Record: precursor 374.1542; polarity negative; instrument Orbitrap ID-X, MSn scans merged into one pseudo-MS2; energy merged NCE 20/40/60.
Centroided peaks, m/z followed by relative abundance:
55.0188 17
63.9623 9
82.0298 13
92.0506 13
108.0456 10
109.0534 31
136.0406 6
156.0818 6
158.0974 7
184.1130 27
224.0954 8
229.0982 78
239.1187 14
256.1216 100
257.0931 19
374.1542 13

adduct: [M-H]-
candidate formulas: C19H25N3O3S (-0.5 ppm), C10H27FN7O3PS (-0.8 ppm), C14H26ClN7OS (+1.8 ppm), C19H22F5NO (-1.8 ppm), C12H25N9OS2 (-2.3 ppm); 42 CHNOPSFCl formulas within 5 ppm
formula: C19H25N3O3S
precursor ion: C19H24N3O3S-
fragments: 239.1187 C15H15N2O-; 224.0954 C14H12N2O-; 92.0506 C6H6N-; 63.9623 O2S-
name: N-(2,3-DIMETHYLPHENYL)-3,5-DIMETHYL-4-(PYRROLIDINE-1-SULFONYL)-1H-PYRROLE-2-CARBOXAMIDE
smiles: Cc1cccc(NC(=O)c2[nH]c(C)c(S(=O)(=O)N3CCCC3)c2C)c1C
